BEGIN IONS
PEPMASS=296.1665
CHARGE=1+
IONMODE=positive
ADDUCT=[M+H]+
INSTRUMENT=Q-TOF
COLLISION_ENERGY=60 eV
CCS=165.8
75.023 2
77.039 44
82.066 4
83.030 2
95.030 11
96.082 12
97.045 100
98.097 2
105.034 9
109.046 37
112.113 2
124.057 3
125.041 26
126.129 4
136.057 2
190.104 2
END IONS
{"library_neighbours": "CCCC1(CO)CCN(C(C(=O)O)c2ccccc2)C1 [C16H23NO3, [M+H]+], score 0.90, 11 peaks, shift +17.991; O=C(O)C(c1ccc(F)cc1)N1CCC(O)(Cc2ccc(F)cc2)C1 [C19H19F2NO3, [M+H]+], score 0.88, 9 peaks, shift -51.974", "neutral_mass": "295.1584", "formula": "C16H22FNO3", "fragments": "125.041 C7H6FO+; 109.046 C7H6F+; 97.045 C6H6F+", "smiles": "CCCC1(CO)CCN(C(C(=O)O)c2ccccc2F)C1"}
